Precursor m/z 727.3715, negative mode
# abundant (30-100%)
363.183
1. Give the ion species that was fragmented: [2M-H]-
2. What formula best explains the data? C21H24N4O2
3. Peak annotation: 363.183 C21H23N4O2-
4. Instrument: Bruker timsTOF Pro 2
5. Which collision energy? 20 eV
6. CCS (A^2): 257.0
